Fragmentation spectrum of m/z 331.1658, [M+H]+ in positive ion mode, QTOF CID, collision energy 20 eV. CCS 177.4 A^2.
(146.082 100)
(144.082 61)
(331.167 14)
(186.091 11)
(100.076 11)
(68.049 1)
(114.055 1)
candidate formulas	C18H22N2O4 (+1.7 ppm), C12H23N6O3P (+4.8 ppm), C12H24F2N2O6 (-5.2 ppm), C11H19FN8O3 (+6.4 ppm), C15H23F5O2 (-10.0 ppm); 48 CHNOPSFCl formulas within 10 ppm
formula	C18H22N2O4
fragments	186.091 C12H12NO+; 146.082 C6H12NO3+; 144.082 C10H10N+; 100.076 C5H10NO+
smiles	c12cccc(C)c1[nH]cc2CCC(=O)N1CC(OC)CC1C(=O)O
